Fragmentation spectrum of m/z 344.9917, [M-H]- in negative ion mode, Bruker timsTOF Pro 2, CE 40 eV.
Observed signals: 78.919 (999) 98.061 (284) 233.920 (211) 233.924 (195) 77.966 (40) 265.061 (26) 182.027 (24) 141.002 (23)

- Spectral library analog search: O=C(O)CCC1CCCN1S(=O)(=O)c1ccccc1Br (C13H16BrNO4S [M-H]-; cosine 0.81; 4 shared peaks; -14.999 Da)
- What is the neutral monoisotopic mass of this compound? 345.9987
- What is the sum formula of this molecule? C12H15BrN2O3S
- Determine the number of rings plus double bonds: 6
- Structure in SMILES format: c1cccc(Br)c1S(=O)(=O)NCCC(=O)NC1CC1
